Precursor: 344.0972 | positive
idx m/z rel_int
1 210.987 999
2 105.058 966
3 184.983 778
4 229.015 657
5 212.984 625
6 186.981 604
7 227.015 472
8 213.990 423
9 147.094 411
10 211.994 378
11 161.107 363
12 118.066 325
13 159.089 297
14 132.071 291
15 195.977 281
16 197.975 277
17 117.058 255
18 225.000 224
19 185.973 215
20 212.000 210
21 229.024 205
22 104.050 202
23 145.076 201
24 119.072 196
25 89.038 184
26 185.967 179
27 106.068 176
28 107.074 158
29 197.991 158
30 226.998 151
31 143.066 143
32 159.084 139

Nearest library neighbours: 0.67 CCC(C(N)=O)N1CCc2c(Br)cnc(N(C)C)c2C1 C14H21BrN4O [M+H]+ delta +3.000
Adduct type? [M+H]+
Formula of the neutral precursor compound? C14H22BrN3O2
Peak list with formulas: 211.994 C8H9BrN2+, 210.987 C8H8BrN2+, 195.977 C8H7BrN+, 184.983 C7H8BrN+, 161.107 C10H13N2+, 118.066 C8H8N+, 117.058 C8H7N+, 105.058 C7H7N+
Structure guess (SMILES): C(C(O)COC)N1CCc2c(Br)cnc(N(C)C)c2C1
Instrument: Bruker timsTOF Pro 2
Collision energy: 60 eV
CCS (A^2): 170.3
